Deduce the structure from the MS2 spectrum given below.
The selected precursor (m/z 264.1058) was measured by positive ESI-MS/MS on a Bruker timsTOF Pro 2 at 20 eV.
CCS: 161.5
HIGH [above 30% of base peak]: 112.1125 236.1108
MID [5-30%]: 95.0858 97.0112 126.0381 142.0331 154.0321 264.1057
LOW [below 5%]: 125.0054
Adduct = [M+H-H2O]+
Neutral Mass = 281.1086
Precursor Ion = C14H18NO2S+
Fragments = 236.1108 C13H18NOS+, 142.0331 C6H8NOS+, 112.1125 C7H14N+, 97.0112 C5H5S+, 95.0858 C7H11+
Neutral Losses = CO (carbon monoxide) to 236.1108
Formula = C14H19NO3S
Rdbe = 6
Groups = carboxylic acid, amide, thiophene
Smiles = O=C(Cc1ccsc1)NCC1(C(=O)O)CCCCC1
Name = 1-{[2-(thiophen-3-yl)acetamido]methyl}cyclohexane-1-carboxylic acid
